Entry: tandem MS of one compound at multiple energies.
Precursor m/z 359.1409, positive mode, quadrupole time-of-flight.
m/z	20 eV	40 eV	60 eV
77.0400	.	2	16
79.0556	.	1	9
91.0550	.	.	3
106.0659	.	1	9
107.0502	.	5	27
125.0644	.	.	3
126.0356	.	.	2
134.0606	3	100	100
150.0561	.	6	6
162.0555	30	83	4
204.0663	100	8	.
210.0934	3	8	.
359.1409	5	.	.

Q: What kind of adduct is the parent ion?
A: [M+H]+
Q: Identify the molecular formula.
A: C19H19FN2O4
Q: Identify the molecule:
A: N-(3-fluoro-4-methoxyphenyl)-N-methyl-3-(3-oxo-3,4-dihydro-2H-1,4-benzoxazin-4-yl)propanamide
Q: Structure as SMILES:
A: O(C)c1ccc(N(C)C(=O)CCN2C(=O)COc3ccccc32)cc1F
